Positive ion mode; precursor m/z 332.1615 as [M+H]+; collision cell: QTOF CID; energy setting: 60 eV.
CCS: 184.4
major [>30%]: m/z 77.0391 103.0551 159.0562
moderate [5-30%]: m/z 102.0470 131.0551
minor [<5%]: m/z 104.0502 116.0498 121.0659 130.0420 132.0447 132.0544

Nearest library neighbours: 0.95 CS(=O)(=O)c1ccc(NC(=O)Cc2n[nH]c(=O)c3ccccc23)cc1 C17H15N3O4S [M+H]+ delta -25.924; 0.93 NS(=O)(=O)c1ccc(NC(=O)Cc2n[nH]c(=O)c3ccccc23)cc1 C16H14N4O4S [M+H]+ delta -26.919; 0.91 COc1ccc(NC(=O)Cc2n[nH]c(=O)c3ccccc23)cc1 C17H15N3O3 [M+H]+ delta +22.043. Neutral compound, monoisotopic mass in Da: 331.1532. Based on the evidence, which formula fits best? C17H21N3O4. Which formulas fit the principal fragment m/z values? 159.0562 C9H7N2O+, 77.0391 C6H5+. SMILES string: COC(=O)C(CC(C)C)NC(=O)Cc1n[nH]c(=O)c2ccccc12.
